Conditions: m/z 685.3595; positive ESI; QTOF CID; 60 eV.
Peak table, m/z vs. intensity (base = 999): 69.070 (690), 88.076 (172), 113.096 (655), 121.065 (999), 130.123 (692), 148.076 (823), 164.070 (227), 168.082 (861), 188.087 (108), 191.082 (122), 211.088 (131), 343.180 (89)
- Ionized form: [2M+H]+
- Assigned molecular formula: C17H24F2N2O3
- Formula, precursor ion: C34H49F4N4O6+
- Proposed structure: CC1CC(NC(=O)NCCc2ccccc2OC(F)F)CC(C)O1
